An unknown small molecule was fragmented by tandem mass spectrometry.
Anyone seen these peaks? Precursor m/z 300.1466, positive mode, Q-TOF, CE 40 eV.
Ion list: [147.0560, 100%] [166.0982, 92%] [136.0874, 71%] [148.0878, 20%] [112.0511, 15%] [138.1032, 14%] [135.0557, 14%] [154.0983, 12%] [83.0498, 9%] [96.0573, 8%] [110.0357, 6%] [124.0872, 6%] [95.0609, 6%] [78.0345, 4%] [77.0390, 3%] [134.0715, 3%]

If [M+H]+ is correct, the neutral compound is 300.1466 - 1.0073 = 299.1393 Da.
Q: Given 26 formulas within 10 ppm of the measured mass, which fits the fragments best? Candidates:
C12H18FN5O3 -0.1 ppm, 100%
C13H22N3O3P -1.9 ppm, 100%
C15H17N5O2 +3.7 ppm, 100%
C12H21N5O2S -7.6 ppm, 100%
Fragment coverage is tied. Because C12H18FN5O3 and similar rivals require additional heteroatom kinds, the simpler C15H17N5O2 is chosen (+3.7 ppm; RDBE 10).
Identify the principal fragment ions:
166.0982 C8H12N3O+, loss of C7H6N2O
148.0878 C8H10N3+, loss of C7H8N2O2
147.0560 C8H7N2O+, loss of C7H11N3O
136.0874 C7H10N3+, loss of C8H8N2O2
112.0511 C4H6N3O+, loss of C11H12N2O
Which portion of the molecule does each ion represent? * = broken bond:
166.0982 *CC1CCOC1c1nnc(C)[nH]1
147.0560 *CNc1nc2ccccc2o1
112.0511 *OC(*)c1nnc(C)[nH]1
Compound: c1ccc2oc(NCC3CCOC3c3nnc(C)[nH]3)nc2c1; Formula: C15H17N5O2
